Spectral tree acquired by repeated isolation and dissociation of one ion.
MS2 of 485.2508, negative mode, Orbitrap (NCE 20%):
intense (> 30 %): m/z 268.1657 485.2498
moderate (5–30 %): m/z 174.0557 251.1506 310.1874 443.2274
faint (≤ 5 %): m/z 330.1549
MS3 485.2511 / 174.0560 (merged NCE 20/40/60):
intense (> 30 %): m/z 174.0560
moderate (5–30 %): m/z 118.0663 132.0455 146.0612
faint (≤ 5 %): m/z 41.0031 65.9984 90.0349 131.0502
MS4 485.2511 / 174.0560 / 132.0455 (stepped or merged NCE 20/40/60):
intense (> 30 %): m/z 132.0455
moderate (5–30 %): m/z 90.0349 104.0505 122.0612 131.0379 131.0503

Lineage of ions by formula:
C24H33N6O5-, minus C14H25N5O3 gives C10H8NO2-, minus C2H2O gives C8H6NO-
- Adduct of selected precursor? [M-H]-
- Elemental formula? C24H34N6O5
- Structure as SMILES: c1(NC(=O)C(CCCN=C(N)N)NC(=O)C(CC(C)C)NC(C)=O)ccc2c(C)cc(=O)oc2c1
- Identity: Ac-Leu-Arg-AMC
